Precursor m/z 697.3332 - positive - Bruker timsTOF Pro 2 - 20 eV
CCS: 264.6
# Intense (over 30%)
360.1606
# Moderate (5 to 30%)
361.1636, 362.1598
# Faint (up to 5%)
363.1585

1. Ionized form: [2M+Na]+
2. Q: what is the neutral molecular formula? C18H27NO3S
3. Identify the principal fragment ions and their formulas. 360.1606 C18H27NNaO3S+
